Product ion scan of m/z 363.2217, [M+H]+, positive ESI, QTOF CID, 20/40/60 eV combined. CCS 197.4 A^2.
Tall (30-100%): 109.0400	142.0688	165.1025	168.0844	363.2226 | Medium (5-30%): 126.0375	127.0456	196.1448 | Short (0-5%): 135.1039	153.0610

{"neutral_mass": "362.2140", "precursor_ion": "C19H31N4OS+", "fragments": "165.1025 C9H13N2O+, 142.0688 C7H12NS+, 109.0400 C5H5N2O+", "formula": "C19H30N4OS", "rdbe": "7", "groups": "amide; pyrazole; thiazole", "name": "1-(butan-2-yl)-N,5-dimethyl-N-{1-[4-methyl-2-(propan-2-yl)-1,3-thiazol-5-yl]ethyl}-1H-pyrazole-3-carboxamide", "smiles": "CCC(C)n1nc(C(=O)N(C)C(C)c2sc(C(C)C)nc2C)cc1C"}
